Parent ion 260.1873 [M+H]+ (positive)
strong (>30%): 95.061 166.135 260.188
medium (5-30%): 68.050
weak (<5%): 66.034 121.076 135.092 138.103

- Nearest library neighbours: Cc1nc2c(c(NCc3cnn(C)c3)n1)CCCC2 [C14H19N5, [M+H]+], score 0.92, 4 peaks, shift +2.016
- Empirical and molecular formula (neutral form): C14H21N5
- How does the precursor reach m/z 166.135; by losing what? C5H6N2
- Chemical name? ({5H,6H,7H,8H-imidazo[1,2-a]pyridin-6-yl}methyl)(methyl)[(3-methyl-1H-pyrazol-4-yl)methyl]amine
- Propose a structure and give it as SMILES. Cc1n[nH]cc1CN(C)CC1CCc2nccn2C1
- Instrument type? Bruker timsTOF Pro 2
- Energy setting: 20/40/60 eV combined
- Collision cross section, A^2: 156.7
